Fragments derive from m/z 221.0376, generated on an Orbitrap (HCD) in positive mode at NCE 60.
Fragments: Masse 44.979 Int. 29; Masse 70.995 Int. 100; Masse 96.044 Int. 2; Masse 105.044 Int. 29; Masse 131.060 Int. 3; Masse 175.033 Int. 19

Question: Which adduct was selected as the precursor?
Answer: [M+H]+
Question: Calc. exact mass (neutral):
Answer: 220.0306
Question: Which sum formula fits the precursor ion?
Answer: C10H9N2O2S+
Question: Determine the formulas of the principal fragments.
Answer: 175.033 C9H7N2S+
Question: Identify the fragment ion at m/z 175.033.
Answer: C9H7N2S+
Question: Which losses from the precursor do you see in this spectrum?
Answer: CH2O2 (formic acid (or H2O + CO)) to 175.033
Question: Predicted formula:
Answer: C10H8N2O2S
Question: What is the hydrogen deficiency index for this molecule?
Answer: 8
Question: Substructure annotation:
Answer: carboxylic acid, pyridine, thiazole
Question: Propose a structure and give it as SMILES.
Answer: O=C(O)Cc1csc(-c2ccccn2)n1
